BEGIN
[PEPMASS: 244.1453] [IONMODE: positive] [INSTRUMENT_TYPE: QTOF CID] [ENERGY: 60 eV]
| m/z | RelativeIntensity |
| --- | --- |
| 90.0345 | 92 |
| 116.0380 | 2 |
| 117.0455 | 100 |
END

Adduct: [M+H]+. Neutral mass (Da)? 243.1372. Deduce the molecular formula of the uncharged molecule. C14H17N3O. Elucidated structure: CC1(C)CC1(C)NC(=O)c1cc2cccn2cn1.
